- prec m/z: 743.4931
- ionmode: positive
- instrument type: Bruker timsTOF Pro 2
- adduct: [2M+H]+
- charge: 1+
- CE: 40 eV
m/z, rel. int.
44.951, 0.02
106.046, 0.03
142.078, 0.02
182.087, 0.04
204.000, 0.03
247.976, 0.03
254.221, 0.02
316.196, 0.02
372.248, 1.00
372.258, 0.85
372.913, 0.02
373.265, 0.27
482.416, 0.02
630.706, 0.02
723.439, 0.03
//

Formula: C19H29N7O
Precursor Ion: C38H59N14O2+
Fragments: 372.248 C19H30N7O+
Groups: amide; secondary amine; pyrrolidine; pyrazole; pyrimidine
Smiles: n1c(C(=O)N(C)C)nc(N2CCC(NCc3nn(C)cc3C)C2)c(C)c1C
